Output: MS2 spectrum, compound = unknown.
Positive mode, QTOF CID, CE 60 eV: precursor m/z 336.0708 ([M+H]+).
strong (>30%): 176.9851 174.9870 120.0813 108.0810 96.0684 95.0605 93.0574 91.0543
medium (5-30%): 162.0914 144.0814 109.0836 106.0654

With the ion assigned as [M+H]+, the free molecule has mass 336.0708 - 1.0073 = 335.0635.
The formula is C15H18BrN3O (+0.6 ppm, RDBE 8).
Top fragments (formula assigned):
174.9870 C5H8BrN2+, loss of C10H11NO
120.0813 C8H10N+, loss of C7H9BrN2O
108.0810 C7H10N+, loss of C8H9BrN2O
96.0684 C5H8N2+, loss of C10H11BrNO
95.0605 C5H7N2+, loss of C10H12BrNO
93.0574 C6H7N+, loss of C9H12BrN2O
91.0543 C7H7+, loss of C8H12BrN3O
Record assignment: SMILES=Cc1ccc(NC(=O)CCn2nc(C)c(Br)c2C)cc1; formula=C15H18BrN3O
